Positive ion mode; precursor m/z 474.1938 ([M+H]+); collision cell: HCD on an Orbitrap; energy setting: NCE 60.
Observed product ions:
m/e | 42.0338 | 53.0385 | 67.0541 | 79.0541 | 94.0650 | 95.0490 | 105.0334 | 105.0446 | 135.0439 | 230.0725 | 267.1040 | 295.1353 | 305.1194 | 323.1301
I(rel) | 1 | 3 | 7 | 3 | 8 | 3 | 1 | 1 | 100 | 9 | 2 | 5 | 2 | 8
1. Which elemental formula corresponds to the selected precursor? C26H25FN5O3+
2. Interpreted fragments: 323.1301 C18H16FN4O+; 135.0439 C8H7O2+; 94.0650 C6H8N+
3. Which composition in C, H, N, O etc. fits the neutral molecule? C26H24FN5O3
4. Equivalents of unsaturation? 17
5. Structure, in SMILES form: O=C(NCc1ccc2c(c1)OCO2)C1CCCN(c2nccn3nc(-c4ccc(F)cc4)cc23)C1
6. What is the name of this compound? N-[(2H-1,3-BENZODIOXOL-5-YL)METHYL]-1-[2-(4-FLUOROPHENYL)PYRAZOLO[1,5-A]PYRAZIN-4-YL]PIPERIDINE-3-CARBOXAMIDE
